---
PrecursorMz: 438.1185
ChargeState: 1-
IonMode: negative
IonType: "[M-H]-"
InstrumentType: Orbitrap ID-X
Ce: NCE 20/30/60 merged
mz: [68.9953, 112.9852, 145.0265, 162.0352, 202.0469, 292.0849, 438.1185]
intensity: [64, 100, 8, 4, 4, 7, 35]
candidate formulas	C17H22FN7O2S2 (-0.6 ppm), C21H21ClF3N3O2 (-3.8 ppm), C16H27Cl2F4N3S (+4.3 ppm); 120 CHNOPSFCl formulas within 5 ppm
formula	C21H21ClF3N3O2
fragments	292.0849 C14H15ClN3O2-, 145.0265 C7H4F3-, 68.9953 CF3-
smiles	O=C(CNC(=O)c1cccc(C(F)(F)F)c1)NC1CCN(Cc2ccc(Cl)cc2)C1
name	CCR2 antagonist 4
